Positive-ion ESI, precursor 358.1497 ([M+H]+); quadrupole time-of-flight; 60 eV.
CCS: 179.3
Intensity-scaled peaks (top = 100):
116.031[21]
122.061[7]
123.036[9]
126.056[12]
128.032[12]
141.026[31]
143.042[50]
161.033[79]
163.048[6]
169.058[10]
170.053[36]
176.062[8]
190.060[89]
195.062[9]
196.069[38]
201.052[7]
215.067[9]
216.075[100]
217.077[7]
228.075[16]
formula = C15H18F3N5O2
smiles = CNC(=O)C1CC(=O)N(C2CN(c3nc(C)cc(C(F)(F)F)n3)C2)C1
